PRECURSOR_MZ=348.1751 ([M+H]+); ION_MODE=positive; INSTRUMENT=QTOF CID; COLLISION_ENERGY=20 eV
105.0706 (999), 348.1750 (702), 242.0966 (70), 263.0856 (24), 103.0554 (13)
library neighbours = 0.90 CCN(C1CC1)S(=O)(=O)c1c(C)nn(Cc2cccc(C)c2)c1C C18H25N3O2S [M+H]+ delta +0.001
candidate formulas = C15H26FN3O3S (-0.2 ppm), C9H26ClN7O5 (-1.6 ppm), C10H27ClFN7OS (+2.3 ppm), C18H25N3O2S (+3.1 ppm), C19H26NO3P (+8.0 ppm); 48 CHNOPSFCl formulas within 10 ppm
formula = C18H25N3O2S
smiles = Cc1ccccc1Cn1nc(C)c(S(=O)(=O)N2CCCCC2)c1C
name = 1-({3,5-dimethyl-1-[(2-methylphenyl)methyl]-1H-pyrazol-4-yl}sulfonyl)piperidine
